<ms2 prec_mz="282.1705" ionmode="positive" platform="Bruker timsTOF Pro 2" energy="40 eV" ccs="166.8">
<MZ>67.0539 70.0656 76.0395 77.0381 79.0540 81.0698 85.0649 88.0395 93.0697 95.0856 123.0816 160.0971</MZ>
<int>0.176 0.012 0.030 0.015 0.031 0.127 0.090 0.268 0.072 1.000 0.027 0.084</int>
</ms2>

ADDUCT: [M+H]+
NEUTRAL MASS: 281.1627
FRAGMENTS: 160.0971 C7H14NO3+, 95.0856 C7H11+, 93.0697 C7H9+, 88.0395 C3H6NO2+, 85.0649 C5H9O+, 81.0698 C6H9+, 79.0540 C6H7+, 67.0539 C5H7+
FORMULA: C15H23NO4
SMILES: O=C(O)CN(C(=O)CC1=CCCCC1)C1CCOCC1
